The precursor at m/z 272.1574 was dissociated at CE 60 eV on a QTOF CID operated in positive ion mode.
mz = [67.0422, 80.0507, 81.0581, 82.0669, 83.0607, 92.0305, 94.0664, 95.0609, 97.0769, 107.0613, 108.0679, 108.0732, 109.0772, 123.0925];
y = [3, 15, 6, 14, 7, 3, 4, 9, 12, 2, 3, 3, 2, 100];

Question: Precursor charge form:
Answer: [M+H]+
Question: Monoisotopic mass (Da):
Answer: 271.1496
Question: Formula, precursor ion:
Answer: C13H20F2N3O+
Question: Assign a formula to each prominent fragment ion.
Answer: 97.0769 C5H9N2+, 95.0609 C5H7N2+, 82.0669 C5H8N+
Question: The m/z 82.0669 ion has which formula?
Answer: C5H8N+
Question: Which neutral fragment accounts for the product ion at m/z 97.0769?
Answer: C8H11F2NO
Question: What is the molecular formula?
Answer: C13H19F2N3O
Question: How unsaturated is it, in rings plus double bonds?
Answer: 5
Question: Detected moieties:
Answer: amide, pyrazole
Question: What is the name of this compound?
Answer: N-cyclopropyl-N-(2,2-difluoroethyl)-2-(3,5-dimethyl-1H-pyrazol-1-yl)propanamide
Question: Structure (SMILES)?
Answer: Cc1cc(C)n(C(C)C(=O)N(CC(F)F)C2CC2)n1
